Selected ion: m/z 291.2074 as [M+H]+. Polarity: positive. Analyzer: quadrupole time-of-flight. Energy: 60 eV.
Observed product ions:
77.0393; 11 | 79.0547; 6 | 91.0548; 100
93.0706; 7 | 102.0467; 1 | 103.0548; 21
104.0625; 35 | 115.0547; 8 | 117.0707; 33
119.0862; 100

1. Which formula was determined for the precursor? C17H27N2O2+
2. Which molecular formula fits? C17H26N2O2
3. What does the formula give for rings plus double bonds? 6
4. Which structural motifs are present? carboxylic acid; tertiary amine; benzene ring; piperidine
5. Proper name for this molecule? 2-({1-[(4-ethylphenyl)methyl]piperidin-4-yl}(methyl)amino)acetic acid
6. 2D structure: CCc1ccc(CN2CCC(N(C)CC(=O)O)CC2)cc1
